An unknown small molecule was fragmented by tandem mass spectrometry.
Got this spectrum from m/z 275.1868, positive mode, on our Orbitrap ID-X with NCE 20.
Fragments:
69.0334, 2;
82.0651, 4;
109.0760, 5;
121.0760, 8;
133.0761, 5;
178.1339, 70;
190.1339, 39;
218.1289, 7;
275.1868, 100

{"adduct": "[M+H]+", "precursor_ion": "C15H23N4O+", "formula": "C15H22N4O", "rdbe": "7", "smiles": "CN1CCN(c2ncccc2CNC(=O)C2CC2)CC1"}
